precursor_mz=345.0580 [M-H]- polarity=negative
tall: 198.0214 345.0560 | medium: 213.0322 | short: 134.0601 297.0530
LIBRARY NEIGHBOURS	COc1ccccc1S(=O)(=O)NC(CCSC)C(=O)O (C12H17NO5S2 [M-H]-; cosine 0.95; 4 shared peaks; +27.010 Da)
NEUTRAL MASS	346.0657
CANDIDATE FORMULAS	C12H20ClFO6S (-0.1 ppm), C13H18N2O5S2 (-1.3 ppm), C13H13ClF2N4O3 (+2.5 ppm); 59 CHNOPSFCl formulas within 5 ppm
FORMULA	C13H18N2O5S2
FRAGMENTS	198.0214 C8H8NO3S-, 134.0601 C8H8NO-
SMILES	O=S(=O)(NC(CCSC)C(=O)O)c1ccc(NC(C)=O)cc1
INSTRUMENT	Orbitrap ID-X
COLLISION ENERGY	20% (normalized)
